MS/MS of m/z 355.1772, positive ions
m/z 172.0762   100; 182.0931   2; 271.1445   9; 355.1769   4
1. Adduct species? [M+H]+
2. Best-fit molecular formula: C19H22N4O3
3. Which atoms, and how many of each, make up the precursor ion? C19H23N4O3+
4. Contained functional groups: amide; methoxy; benzene ring; indole; pyrrolidine
5. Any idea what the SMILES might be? COC1CC(c2nnc(C)o2)N(C(=O)c2cc3c(C)c(C)ccc3[nH]2)C1
6. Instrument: Bruker timsTOF Pro 2
7. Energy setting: 20 eV
8. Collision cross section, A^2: 267.3
